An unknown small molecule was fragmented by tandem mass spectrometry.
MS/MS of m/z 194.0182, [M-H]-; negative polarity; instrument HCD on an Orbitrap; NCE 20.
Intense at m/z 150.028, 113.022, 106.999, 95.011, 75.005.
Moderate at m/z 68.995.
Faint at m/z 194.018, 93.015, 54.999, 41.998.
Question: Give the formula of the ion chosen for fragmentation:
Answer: C5H3F3N3O2-
Question: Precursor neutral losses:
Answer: CO2 (carbon dioxide) to 150.028
Question: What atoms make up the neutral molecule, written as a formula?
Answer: C5H4F3N3O2
Question: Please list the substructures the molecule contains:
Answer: carboxylic acid, trifluoromethyl
Question: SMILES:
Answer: Cn1nnc(C(=O)O)c1C(F)(F)F
Question: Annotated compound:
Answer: 1-methyl-5-(trifluoromethyl)-1H-1,2,3-triazole-4-carboxylic acid
